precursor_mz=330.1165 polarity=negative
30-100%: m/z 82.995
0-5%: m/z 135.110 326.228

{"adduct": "[M-H]-", "formula": "C18H21NO3S", "smiles": "O=C(O)c1cc(CN2CCC(c3ccccc3)C(CO)C2)cs1", "instrument": "Bruker timsTOF Pro 2", "collision_energy": "60 eV", "ccs": "202.6"}
